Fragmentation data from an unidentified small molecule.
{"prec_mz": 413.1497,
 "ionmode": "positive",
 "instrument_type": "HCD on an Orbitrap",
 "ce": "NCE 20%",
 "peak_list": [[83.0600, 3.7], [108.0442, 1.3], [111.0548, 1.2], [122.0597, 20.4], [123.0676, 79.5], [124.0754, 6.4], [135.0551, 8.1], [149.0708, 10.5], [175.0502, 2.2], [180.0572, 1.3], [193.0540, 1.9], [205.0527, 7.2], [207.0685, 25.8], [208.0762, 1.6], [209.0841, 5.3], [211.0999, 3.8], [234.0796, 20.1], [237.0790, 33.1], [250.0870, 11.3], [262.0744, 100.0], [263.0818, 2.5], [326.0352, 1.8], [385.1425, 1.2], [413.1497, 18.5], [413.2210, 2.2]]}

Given [M+H]+, one obtains M = 413.1497 - 1.0073 = 412.1424 Da.
Even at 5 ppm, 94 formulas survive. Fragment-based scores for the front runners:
C25H20N2O4 +0.3 ppm, 99%
C15H18F2N8O4 +1.3 ppm, 99%
C18H20N8O2S -1.4 ppm, 99%
C20H21ClN6O2 +2.4 ppm, 99%
Same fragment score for C20H21ClN6O2 and C25H20N2O4; reported formula C20H21ClN6O2 (error +2.4 ppm, RDBE 13).
Interpreting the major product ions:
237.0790 C12H14ClN2O+, loss of C8H8N4O
211.0999 C11H16ClN2+, loss of C9H6N4O2
209.0841 C11H14ClN2+, loss of C9H8N4O2
207.0685 C11H12ClN2+, loss of C9H10N4O2
205.0527 C11H10ClN2+, loss of C9H12N4O2
83.0600 C4H7N2+, loss of C16H15ClN4O2
Product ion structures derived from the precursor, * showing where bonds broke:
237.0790 *C(=O)N1CCN(c2cc(Cl)ccc2C)CC1
211.0999 *N1CCN(c2cc(Cl)ccc2C)CC1
209.0841 *N1CCN(c2cc(Cl)ccc2C)CC1
207.0685 *N1CCN(c2cc(Cl)ccc2C)CC1
Everything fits COc1ccc(-n2nnc(C(=O)N3CCN(c4cc(Cl)ccc4C)CC3)n2)cc1, a C20H21ClN6O2 molecule.
